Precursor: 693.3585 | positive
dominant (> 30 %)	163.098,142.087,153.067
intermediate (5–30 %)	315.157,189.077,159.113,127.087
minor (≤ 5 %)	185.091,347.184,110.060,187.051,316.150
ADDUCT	[2M+H]+
NEUTRAL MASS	346.1753
FORMULA	C16H22N6O3
FRAGMENTS	315.157 C15H19N6O2+; 189.077 C9H9N4O+; 163.098 C8H11N4+; 153.067 C7H9N2O2+; 142.087 C7H12NO2+
SMILES	C1CC(NC(=O)Nc2cnc3c(c2)c(C)nn3C)CN(C(=O)OC)C1
INSTRUMENT	Bruker timsTOF Pro 2
COLLISION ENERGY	60 eV
CCS	255.1
